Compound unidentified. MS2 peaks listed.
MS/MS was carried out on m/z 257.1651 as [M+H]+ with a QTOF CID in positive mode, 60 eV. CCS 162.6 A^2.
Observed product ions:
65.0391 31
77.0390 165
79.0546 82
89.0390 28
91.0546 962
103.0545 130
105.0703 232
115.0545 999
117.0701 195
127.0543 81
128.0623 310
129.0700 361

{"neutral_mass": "256.1576", "precursor_ion": "C16H21N2O+", "fragments": "129.0700 C10H9+; 128.0623 C10H8+; 117.0701 C9H9+; 115.0545 C9H7+; 105.0703 C8H9+; 103.0545 C8H7+; 91.0546 C7H7+; 77.0390 C6H5+", "diagnostic_ions": "77.0390 = phenyl", "formula": "C16H20N2O", "rdbe": "8", "groups": "secondary amine; benzene ring", "smiles": "c1(C2(C)CC(NCc3cc(C)no3)C2)ccccc1"}
